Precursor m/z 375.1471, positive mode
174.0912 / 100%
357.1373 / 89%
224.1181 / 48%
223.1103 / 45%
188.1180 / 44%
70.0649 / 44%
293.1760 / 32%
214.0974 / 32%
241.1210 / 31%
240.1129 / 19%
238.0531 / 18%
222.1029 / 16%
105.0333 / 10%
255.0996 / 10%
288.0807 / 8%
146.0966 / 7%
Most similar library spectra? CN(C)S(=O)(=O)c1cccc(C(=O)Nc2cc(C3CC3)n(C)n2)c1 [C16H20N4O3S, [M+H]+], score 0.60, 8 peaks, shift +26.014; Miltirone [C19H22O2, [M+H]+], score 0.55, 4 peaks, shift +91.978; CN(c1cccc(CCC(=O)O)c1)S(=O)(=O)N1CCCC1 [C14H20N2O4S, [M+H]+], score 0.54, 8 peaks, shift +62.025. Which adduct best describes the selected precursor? [M+H]+. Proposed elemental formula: C18H22N4O3S. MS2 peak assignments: 357.1373 C18H21N4O2S+, 240.1129 C14H14N3O+, 224.1181 C14H14N3+, 214.0974 C12H12N3O+, 70.0649 C4H8N+. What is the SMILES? Cc1c(NC(=O)c2ccc(S(=O)(=O)N3CCCC3)cc2)n[nH]c1C1CC1. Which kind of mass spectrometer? Orbitrap ID-X. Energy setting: NCE 45.
